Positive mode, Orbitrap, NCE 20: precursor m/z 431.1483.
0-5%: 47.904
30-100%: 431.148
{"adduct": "[M+H]+", "formula": "C26H22O6"}
